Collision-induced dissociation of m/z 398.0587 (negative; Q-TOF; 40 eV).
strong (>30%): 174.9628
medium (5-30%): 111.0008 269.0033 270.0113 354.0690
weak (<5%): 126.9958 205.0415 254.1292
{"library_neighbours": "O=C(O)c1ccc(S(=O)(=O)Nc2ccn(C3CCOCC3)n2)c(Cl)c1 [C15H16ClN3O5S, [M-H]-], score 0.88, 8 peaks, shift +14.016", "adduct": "[M-H]-", "formula": "C16H18ClN3O5S", "precursor_ion": "C16H17ClN3O5S-", "fragments": "270.0113 C10H9ClN3O2S-; 174.9628 C6H4ClO2S-; 111.0008 C6H4Cl-", "rdbe": "9", "smiles": "c1(NS(=O)(=O)c2ccc(C(=O)O)cc2Cl)cnn(C2CCOCC2)c1C", "name": "3-chloro-4-{[5-methyl-1-(oxan-4-yl)-1H-pyrazol-4-yl]sulfamoyl}benzoic acid"}
